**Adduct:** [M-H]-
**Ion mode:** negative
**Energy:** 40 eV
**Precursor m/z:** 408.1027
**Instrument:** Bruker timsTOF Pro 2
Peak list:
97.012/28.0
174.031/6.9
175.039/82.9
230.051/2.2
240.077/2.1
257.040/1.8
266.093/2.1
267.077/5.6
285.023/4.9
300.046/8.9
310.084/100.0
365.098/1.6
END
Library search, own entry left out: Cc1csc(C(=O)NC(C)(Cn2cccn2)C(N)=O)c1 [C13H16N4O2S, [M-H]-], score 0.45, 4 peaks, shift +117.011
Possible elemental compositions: C21H19N3O4S (+0.9 ppm), C17H22ClF2NO6 (-1.0 ppm), C10H20F4N7O2PS (+6.6 ppm), C17H21ClN5O3P (+7.1 ppm); 187 CHNOPSFCl formulas within 10 ppm
Assigned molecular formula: C21H19N3O4S
Precursor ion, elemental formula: C21H18N3O4S-
Functional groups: ester; benzene ring; thiophene; pyrimidine
Give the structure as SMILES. c1cccc(COC(=O)C2=C(C)Nc3[nH]c(=O)[nH]c(=O)c3C2c2ccc(C)s2)c1
